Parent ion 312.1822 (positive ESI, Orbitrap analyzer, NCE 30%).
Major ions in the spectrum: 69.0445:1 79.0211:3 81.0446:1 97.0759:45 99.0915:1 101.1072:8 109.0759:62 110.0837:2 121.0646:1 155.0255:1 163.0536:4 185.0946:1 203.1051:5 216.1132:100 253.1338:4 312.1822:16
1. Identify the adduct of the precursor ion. [M+H]+
2. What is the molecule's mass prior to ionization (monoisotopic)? 311.1746
3. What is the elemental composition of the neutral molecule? C17H21N5O
4. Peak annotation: 216.1132 C12H14N3O+, 203.1051 C11H13N3O+, 109.0759 C6H9N2+, 97.0759 C5H9N2+
5. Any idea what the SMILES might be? CCn1ccnc1CNc1ncc(-c2ccc(OC)cc2)n1C
